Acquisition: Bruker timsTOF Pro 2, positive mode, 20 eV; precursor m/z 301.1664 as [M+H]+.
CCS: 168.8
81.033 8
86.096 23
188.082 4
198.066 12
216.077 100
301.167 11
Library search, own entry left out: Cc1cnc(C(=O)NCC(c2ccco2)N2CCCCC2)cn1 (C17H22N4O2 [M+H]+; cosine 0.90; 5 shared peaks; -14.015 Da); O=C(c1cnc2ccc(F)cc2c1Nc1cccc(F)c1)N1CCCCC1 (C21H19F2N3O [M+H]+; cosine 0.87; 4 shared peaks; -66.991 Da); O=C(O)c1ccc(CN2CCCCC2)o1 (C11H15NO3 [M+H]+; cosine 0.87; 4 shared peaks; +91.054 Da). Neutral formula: C16H20N4O2. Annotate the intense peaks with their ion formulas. 216.077 C11H10N3O2+, 198.066 C11H8N3O+, 188.082 C10H10N3O+, 86.096 C5H12N+, 81.033 C5H5O+. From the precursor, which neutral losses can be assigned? C5H11N (piperidine) to 216.077. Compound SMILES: O=C(NCC(c1ccco1)N1CCCCC1)c1cnccn1.
